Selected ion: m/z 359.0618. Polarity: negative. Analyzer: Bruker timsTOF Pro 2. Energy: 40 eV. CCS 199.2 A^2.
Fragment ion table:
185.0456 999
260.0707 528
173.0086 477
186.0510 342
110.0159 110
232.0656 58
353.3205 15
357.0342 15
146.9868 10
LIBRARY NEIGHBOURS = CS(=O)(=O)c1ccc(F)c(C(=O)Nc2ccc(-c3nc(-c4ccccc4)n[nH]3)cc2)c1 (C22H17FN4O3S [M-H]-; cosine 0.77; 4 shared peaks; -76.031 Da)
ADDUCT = [M-H]-
FORMULA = C16H13FN4O3S
SMILES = CS(=O)(=O)c1ccc(F)c(C(=O)Nc2cccc(-c3nnc[nH]3)c2)c1
NAME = 2-fluoro-5-methanesulfonyl-N-[3-(4H-1,2,4-triazol-3-yl)phenyl]benzamide
